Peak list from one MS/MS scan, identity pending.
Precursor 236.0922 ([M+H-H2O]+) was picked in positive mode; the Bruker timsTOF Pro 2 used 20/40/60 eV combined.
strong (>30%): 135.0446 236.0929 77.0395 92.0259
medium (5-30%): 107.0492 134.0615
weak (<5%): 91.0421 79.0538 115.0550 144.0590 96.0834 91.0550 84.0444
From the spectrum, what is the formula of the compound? C12H15NO5. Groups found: carboxylic acid; amide; alcohol; methoxy; benzene ring. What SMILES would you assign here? N(CC(C)(O)C(=O)O)C(=O)c1cccc(OC)c1.
